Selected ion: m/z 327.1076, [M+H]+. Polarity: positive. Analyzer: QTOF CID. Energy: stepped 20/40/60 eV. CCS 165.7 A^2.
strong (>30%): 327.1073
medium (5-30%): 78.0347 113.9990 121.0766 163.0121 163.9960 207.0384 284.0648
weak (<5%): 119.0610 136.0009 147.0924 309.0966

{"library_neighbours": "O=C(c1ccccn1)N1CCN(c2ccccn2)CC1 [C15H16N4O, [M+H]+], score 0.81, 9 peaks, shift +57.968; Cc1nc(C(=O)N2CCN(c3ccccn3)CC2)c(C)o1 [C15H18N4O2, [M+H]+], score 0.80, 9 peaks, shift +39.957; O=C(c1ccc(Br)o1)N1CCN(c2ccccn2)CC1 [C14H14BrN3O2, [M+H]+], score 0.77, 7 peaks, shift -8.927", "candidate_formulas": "C15H18O8 (+0.5 ppm), C8H15F5N4O4 (-3.1 ppm), C6H18ClF3N8S (-3.8 ppm), C14H13F3N4O2 (+3.9 ppm); 65 CHNOPSFCl formulas within 10 ppm", "formula": "C14H13F3N4O2", "smiles": "c1(C(F)(F)F)ocnc1C(=O)N1CCN(c2ccccn2)CC1", "name": "1-(pyridin-2-yl)-4-[5-(trifluoromethyl)-1,3-oxazole-4-carbonyl]piperazine"}
